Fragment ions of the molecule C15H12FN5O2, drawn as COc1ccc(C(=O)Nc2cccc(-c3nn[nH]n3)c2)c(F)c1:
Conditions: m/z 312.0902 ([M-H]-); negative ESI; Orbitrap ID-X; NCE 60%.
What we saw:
m/e         norm. int.  annotation
41.9983     29          CNO-
103.0427    3
105.0345    6           C7H5O-
111.0251    10          C6H4FO-
136.0202    42          C7H3FNO-
164.0502    9
192.0451    70          C13H6NO-
193.0528    17
212.0513    4           C13H7FNO-
220.0399    100
221.0478    20
240.0459    3
